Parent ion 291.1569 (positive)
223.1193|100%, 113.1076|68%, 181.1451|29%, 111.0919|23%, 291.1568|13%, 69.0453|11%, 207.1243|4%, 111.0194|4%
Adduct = [M+H]+
Formula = C13H18N6O2
Fragments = 223.1193 C10H15N4O2+; 207.1243 C10H15N4O+; 181.1451 C9H17N4+; 113.1076 C6H13N2+; 111.0919 C6H11N2+; 111.0194 C4H3N2O2+; 69.0453 C3H5N2+
Smiles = CCN1CCN(C(=O)Nc2ccon2)CC1c1ncc[nH]1
Name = 4-ethyl-3-(1H-imidazol-2-yl)-N-(1,2-oxazol-3-yl)piperazine-1-carboxamide
Instrument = Bruker timsTOF Pro 2
Collision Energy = 20 eV
Ccs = 163.5
